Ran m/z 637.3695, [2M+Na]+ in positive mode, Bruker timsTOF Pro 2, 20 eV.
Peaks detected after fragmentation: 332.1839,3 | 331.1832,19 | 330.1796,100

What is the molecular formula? C16H25N3O3
Ion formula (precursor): C32H50N6NaO6+
Anyone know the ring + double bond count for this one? 6
